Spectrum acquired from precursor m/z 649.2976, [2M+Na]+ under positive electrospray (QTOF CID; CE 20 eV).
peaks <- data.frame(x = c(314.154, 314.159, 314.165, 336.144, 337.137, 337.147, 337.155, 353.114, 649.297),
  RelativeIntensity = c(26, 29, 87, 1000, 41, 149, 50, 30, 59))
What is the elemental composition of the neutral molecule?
C16H19N5O2
Main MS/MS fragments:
336.144 C16H19N5NaO2+
In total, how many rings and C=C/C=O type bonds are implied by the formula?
10
